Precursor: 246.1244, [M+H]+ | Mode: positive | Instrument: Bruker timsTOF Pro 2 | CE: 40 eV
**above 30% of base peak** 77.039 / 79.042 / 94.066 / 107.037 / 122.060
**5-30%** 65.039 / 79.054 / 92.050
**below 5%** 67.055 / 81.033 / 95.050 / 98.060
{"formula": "C13H15N3O2", "smiles": "COc1cccc(Cn2cnc(C)c(C)c2=O)n1"}
